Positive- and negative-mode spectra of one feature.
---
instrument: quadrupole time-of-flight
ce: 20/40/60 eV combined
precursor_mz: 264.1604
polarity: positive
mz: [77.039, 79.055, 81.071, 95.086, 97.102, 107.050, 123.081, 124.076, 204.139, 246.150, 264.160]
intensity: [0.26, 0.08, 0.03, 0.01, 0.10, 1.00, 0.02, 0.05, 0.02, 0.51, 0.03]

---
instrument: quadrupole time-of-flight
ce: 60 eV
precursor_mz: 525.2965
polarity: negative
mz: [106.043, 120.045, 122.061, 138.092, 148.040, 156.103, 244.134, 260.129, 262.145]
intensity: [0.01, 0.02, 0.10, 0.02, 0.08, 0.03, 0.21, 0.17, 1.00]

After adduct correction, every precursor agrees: 263.1531 from 264.1604 as [M+H]+; 263.1519 from 525.2965 as [2M-H]-.
FORMULA: C15H21NO3
FRAGMENTS: from the [M+H]+ precursor, 246.150 C15H20NO2+, 107.050 C7H7O+, 97.102 C7H13+, 79.055 C6H7+, 77.039 C6H5+
SMILES: O=C(CC1CCCCC1O)NCc1cccc(O)c1
